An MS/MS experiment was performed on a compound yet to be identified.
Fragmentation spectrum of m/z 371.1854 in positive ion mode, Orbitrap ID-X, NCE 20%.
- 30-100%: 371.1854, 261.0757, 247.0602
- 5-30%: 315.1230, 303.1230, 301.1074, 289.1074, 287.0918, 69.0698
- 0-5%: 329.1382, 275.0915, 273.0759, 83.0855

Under [M+H]+, neutral M equals 371.1854 - 1.0073 = 370.1781 Da.
Candidates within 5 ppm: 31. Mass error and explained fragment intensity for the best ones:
C18H22F4N4 +0.2 ppm, 100%
C22H26O5 +0.3 ppm, 100%
C16H19FN10 +0.8 ppm, 100%
Parsimony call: C22H26O5 (+0.3 ppm, RDBE 10) beats C18H22F4N4, which covers the fragments equally but needs more heteroatom kinds.
Reading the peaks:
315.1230 C18H19O5+, loss of C4H8
303.1230 C17H19O5+, loss of isoprene (C5H8)
301.1074 C17H17O5+, loss of C5H10
287.0918 C16H15O5+, loss of C6H12
261.0757 C14H13O5+, loss of C8H14
247.0602 C13H11O5+, loss of C9H16
69.0698 C5H9+, loss of C17H18O5; prenyl cation
Fragments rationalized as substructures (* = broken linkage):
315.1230 *CCC1(C)c2c(O)cc3c(c2OC1C)C(=O)C(C)=C(OC)C3=O
303.1230 *CC1(C)c2c(O)cc3c(c2OC1C)C(=O)C(C)=C(OC)C3=O
301.1074 *CC1(C)c2c(O)cc3c(c2OC1C)C(=O)C(C)=C(OC)C3=O
287.0918 *C1(C)c2c(O)cc3c(c2OC1C)C(=O)C(C)=C(OC)C3=O
We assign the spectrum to Furaquinocin C, formula C22H26O5, SMILES COC1=C(C)C(=O)c2c(cc(O)c3c2OC(C)C3(C)CCC=C(C)C)C1=O.
Note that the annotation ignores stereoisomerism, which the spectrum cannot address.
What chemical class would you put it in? Naphthofurans
